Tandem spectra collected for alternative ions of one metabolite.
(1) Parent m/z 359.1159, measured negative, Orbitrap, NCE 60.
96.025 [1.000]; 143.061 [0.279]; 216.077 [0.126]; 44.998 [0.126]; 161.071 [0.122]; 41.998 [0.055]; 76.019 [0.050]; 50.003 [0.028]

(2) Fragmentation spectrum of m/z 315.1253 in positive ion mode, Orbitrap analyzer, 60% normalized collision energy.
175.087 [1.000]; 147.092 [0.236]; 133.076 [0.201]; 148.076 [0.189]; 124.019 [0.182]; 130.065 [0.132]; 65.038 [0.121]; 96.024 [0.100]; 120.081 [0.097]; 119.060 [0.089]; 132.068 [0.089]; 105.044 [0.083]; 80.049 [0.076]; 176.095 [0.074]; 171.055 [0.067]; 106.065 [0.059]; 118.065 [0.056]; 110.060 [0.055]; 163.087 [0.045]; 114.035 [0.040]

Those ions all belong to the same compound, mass 314.1177 from 359.1159 as [M+HCOO]-, 314.1180 from 315.1253 as [M+H]+.
FORMULA: C16H15FN4O2
FRAGMENTS: from the [M+HCOO]- precursor, 216.077 C11H10N3O2-; 143.061 C9H7N2-; 96.025 C5H3FN-; 76.019 C5H2N-; 41.998 CNO-
SMILES: O=C(NCc1cncc(N2CCCC2=O)c1)c1cncc(F)c1
NAME: 5-fluoro-N-{[5-(2-oxopyrrolidin-1-yl)pyridin-3-yl]methyl}pyridine-3-carboxamide
